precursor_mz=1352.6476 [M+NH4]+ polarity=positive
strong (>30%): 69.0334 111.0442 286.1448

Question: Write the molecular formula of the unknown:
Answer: C63H98O30
Question: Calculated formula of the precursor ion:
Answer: C63H102NO30+
Question: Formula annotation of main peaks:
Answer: 69.0334 C4H5O+
Question: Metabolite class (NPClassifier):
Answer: Terpenoids > Triterpenoids > Oleanane triterpenoids
Question: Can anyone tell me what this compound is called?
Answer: Tubeimoside II
Question: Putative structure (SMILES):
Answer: CC1OC2OC3C(OCC(O)C3O)OC(=O)C34CCC(C)(C)CC3C3=CCC5C6(C)CC(O)C(OC7OC(CO)C(O)C(O)C7OC7OCC(OC(=O)CC(C)(O)CC(=O)OC1C(OC1OCC(O)C(O)C1O)C2O)C(O)C7O)C(C)(CO)C6CCC5(C)C3(C)CC4O
Question: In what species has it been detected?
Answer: Bolbostemma paniculatum
Question: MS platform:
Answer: Orbitrap ID-X
Question: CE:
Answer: NCE 15/20/60 merged
